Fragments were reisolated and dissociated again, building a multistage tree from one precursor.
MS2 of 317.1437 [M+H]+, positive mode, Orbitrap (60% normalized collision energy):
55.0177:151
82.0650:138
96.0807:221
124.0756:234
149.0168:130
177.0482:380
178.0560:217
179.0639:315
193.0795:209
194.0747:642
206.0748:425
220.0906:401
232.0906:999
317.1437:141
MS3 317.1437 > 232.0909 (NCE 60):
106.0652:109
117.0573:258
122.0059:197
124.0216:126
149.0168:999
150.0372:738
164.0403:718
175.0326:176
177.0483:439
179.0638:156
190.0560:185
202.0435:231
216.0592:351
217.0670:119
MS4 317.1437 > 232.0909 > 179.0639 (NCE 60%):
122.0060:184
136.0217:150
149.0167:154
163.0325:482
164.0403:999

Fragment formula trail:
C16H21N4OS+ -(C4H7NO)-> C12H14N3S+ -(C3H3N)-> C9H11N2S+
FORMULA: C16H20N4OS
SMILES: CCc1nc(N2CCN3C(=O)CCC3C2)c2scc(C)c2n1
